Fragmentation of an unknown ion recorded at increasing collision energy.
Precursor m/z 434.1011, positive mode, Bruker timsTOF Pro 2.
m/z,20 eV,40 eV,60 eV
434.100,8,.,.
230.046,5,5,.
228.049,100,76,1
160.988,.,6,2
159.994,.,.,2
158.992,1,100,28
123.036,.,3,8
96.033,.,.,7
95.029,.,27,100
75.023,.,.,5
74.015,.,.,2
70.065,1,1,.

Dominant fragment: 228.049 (C10H11FNO2S+) at low energy, 95.029 (C6H4F+) at high energy.
Precursor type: [M+H]+. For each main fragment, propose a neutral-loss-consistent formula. 228.049 C10H11FNO2S+, 158.992 C6H4FO2S+, 95.029 C6H4F+. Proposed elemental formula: C20H20FN3O3S2. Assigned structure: N#CCCSc1ccccc1NC(=O)C1CCCN1S(=O)(=O)c1ccc(F)cc1.
